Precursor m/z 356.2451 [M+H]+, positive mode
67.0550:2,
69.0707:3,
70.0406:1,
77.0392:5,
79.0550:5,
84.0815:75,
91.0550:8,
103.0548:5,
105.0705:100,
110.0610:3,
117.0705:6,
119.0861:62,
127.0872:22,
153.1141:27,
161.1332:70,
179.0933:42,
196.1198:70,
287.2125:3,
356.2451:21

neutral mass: 355.2372
formula: C20H29N5O
precursor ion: C20H30N5O+
diagnostic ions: 91.0550 = benzyl/tropylium; 84.0815 = tetrahydropyridinium (piperidine type); 77.0392 = phenyl
smiles: Cc1cccc(C(NC(=O)N2CCCC(n3cncn3)C2)C(C)(C)C)c1
instrument: Bruker timsTOF Pro 2
collision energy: stepped 20/40/60 eV
ccs: 188.1
